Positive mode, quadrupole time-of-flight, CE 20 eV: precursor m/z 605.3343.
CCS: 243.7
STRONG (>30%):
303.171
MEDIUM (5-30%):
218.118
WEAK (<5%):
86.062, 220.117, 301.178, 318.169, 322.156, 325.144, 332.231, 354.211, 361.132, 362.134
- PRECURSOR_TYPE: [2M+H]+
- Anyone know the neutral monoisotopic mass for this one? 302.1630
- Chemical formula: C17H22N2O3
- Any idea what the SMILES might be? CC(C)(C)c1ccc(C(=O)NCC(=O)NCC#CCO)cc1
